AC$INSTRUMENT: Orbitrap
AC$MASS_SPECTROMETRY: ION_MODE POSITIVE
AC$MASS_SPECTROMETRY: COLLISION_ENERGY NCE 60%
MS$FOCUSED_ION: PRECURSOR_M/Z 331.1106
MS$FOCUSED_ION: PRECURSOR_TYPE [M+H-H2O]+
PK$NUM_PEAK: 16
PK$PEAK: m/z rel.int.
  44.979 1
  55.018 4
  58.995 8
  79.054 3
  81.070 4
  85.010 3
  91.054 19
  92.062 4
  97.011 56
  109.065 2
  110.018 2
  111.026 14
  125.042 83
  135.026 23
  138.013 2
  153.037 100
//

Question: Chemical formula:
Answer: C17H20N2O4S
Question: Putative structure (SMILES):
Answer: CCc1c(C(=O)NNC(=O)C2C3C=CC(C3)C2C(=O)O)csc1C
